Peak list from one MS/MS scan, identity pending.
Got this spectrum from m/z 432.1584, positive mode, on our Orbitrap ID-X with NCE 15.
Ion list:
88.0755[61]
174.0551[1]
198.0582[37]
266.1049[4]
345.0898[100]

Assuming [M+H]+, subtracting the adduct gives 432.1584 - 1.0073 = 431.1511 Da for the neutral.
Elemental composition C21H25N3O5S (-0.9 ppm, RDBE 11), picked from 91 formulas within 5 ppm.
Working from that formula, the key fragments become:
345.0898 C17H17N2O4S+, loss of morpholine (C4H9NO)
198.0582 C9H12NO2S+, loss of C12H14N2O3
88.0755 C4H10NO+, loss of C17H16N2O4S
Substructure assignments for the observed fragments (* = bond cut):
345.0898 *C(=O)c1ccccc1NC(=O)C(C)N(c1ccccc1)S(C)(=O)=O
198.0582 *C(C)N(c1ccccc1)S(C)(=O)=O
88.0755 *N1CCOCC1
Conclusion: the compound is CC(C(=O)Nc1ccccc1C(=O)N1CCOCC1)N(c1ccccc1)S(C)(=O)=O, formula C21H25N3O5S.
